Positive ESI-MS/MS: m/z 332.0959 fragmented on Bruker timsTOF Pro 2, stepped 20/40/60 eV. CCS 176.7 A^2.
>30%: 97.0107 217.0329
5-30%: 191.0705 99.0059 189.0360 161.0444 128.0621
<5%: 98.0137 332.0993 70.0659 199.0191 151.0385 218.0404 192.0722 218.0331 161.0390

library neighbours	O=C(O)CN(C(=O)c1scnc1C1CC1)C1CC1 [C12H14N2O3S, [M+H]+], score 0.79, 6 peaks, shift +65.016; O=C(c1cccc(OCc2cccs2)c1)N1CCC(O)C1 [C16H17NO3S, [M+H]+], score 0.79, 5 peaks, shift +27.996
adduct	[M+H]+
neutral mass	331.0878
formula	C17H17NO4S
fragments	217.0329 C12H9O2S+, 99.0059 C4H3O3+, 97.0107 C5H5S+
diagnostic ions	70.0659 = pyrrolinium (proline/pyrrolidine immonium)
smiles	O=C(O)C1CCCN1C(=O)c1cccc(OCc2cccs2)c1
